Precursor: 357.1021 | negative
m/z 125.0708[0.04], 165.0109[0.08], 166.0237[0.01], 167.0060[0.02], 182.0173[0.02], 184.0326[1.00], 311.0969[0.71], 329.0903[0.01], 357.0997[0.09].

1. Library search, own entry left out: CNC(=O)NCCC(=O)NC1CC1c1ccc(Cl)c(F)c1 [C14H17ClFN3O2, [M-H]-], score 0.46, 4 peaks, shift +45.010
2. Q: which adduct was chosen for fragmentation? [M+HCOO]-
3. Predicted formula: C15H18ClFN2O2
4. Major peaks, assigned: 311.0969 C15H17ClFN2O2-; 184.0326 C9H8ClFN-; 125.0708 C6H9N2O-
5. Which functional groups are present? urea, benzene ring, aryl fluoride, aryl chloride
6. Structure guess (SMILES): O=C(NC1CCOCC1)NC1CC1c1ccc(Cl)c(F)c1
7. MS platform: Bruker timsTOF Pro 2
8. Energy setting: 20 eV
9. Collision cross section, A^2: 187.9
